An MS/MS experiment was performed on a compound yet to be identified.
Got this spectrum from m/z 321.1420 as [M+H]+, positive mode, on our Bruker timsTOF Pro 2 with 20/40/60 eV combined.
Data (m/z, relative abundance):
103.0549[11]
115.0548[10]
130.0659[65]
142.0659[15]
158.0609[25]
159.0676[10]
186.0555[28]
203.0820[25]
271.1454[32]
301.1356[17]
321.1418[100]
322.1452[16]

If [M+H]+ is correct, the neutral compound is 321.1420 - 1.0073 = 320.1347 Da.
How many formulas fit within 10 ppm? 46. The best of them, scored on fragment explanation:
C12H16N8O3 +0.6 ppm, 87%
C10H18F2N8S +1.3 ppm, 84%
C8H20F3N6O2P +3.1 ppm, 85%
C17H18F2N2O2 +3.4 ppm, 94%
C16H20N2O5 -7.8 ppm, 87%
Annotation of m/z 301.1356 as C17H18FN2O2+ requires C17H18F2N2O2; C12H16N8O3 cannot supply it.
Formula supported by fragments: C17H18F2N2O2, +3.4 ppm, RDBE 9.
Peak-by-peak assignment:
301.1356 C17H18FN2O2+, loss of hydrogen fluoride (FH)
271.1454 C16H19N2O2+, loss of CF2
203.0820 C11H11N2O2+, loss of C6H8F2
186.0555 C11H8NO2+, loss of C6H11F2N
142.0659 C7H9FNO+, loss of C10H10FNO
130.0659 C6H9FNO+, loss of C11H10FNO
Parts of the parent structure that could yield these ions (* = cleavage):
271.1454 *C(CNC(=O)c1c(C)c(=O)[nH]c2ccccc12)C(*)(C)C
203.0820 *NC(=O)c1c(C)c(=O)[nH]c2ccccc12
186.0555 *C(=O)c1c(C)c(=O)[nH]c2ccccc12
This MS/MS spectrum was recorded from Cc1c(C(=O)NCC2C(C)(C)C2(F)F)c2ccccc2[nH]c1=O, which has the formula C17H18F2N2O2.
